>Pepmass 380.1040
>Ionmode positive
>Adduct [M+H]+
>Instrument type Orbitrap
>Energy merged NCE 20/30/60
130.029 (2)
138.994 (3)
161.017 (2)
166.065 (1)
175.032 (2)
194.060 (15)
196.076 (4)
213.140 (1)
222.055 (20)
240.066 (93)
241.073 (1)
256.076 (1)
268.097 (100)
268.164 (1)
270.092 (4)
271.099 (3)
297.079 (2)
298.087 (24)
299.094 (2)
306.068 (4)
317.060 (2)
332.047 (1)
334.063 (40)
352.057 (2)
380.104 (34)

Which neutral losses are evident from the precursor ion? C2H6O (ethanol) to 334.063
Which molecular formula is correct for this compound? C22H18ClNO3
What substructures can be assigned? ester; ketone; benzene ring; aryl chloride
Any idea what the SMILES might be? CCOC(=O)C1=C(C)NC2=C(C(=O)c3ccccc32)C1c1cccc(Cl)c1
